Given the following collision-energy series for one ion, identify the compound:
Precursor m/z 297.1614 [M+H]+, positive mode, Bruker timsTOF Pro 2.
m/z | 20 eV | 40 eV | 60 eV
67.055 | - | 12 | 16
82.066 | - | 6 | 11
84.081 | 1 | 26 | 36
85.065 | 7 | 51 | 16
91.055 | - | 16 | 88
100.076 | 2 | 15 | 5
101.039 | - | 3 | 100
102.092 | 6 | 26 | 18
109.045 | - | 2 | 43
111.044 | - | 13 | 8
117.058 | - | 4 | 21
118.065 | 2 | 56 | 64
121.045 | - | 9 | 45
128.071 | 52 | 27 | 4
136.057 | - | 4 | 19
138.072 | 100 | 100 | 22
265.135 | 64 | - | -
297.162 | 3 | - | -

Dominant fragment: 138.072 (C8H9FN+) at low energy, 101.039 (C8H5+) at high energy.
Q: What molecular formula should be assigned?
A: C15H21FN2O3
Q: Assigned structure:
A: O(C)C(CNC(=O)N1CCCC1CO)c1ccc(F)cc1
